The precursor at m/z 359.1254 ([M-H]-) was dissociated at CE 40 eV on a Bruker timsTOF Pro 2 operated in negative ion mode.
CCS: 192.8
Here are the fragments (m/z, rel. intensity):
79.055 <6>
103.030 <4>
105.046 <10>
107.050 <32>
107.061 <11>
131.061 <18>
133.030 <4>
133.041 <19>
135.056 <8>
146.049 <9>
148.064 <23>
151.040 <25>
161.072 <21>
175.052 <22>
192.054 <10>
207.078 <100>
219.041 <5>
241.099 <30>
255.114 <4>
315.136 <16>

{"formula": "C18H20N2O6", "smiles": "COc1cc(NC(=O)C2CC=CCC2C(=O)O)ccc1N1CCOC1=O", "name": "6-{[3-methoxy-4-(2-oxo-1,3-oxazolidin-3-yl)phenyl]carbamoyl}cyclohex-3-ene-1-carboxylic acid"}
